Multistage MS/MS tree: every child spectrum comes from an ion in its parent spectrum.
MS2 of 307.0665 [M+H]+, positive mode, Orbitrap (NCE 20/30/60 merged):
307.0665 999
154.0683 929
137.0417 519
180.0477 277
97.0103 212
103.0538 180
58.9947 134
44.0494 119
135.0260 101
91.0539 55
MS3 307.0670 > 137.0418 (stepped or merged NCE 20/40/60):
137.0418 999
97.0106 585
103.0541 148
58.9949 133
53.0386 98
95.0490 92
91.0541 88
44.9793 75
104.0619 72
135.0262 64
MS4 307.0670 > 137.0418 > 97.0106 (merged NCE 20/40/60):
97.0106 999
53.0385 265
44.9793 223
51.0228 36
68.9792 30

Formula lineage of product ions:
C15H16ClN2OS+ -(C7H7ClN2O)-> C8H9S+ -(C3H4)-> C5H5S+
Q: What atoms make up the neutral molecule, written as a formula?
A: C15H15ClN2OS
Q: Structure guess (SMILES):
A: O=C(Nc1cccc(Cl)c1)N1CCC(c2ccsc2)C1
